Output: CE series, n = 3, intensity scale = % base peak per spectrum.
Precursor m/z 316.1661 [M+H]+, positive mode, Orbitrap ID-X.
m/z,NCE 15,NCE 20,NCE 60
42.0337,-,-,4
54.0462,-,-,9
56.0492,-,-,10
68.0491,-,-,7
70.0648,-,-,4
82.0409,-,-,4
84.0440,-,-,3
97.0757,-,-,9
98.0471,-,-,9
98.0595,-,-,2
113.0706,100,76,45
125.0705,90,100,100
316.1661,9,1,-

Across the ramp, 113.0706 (C5H9N2O+) is the base peak at the low end and 125.0705 (C6H9N2O+) at the high end.
fragments: 125.0705 C6H9N2O+; 113.0706 C5H9N2O+
formula: C17H21N3O3
smiles: COc1nn(C)cc1CNC(=O)C1(c2ccccc2)CC(O)C1
